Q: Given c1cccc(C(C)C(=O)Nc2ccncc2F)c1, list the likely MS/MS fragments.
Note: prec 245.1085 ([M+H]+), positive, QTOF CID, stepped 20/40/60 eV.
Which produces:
m/z 113.052 ... 100 C5H6FN2+; 105.071 ... 21; 245.109 ... 9 C14H14FN2O+; 77.039 ... 5; 96.025 ... 5 C5H3FN+; 103.055 ... 4; 79.055 ... 3
CCS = 155.9
